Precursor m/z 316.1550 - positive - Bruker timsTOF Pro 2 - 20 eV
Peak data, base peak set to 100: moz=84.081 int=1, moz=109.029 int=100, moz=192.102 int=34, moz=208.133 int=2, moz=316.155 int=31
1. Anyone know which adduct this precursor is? [M+H]+
2. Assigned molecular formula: C18H21NO4
3. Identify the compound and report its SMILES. COc1ccc(OC2CCN(C(=O)c3ccoc3C)CC2)cc1
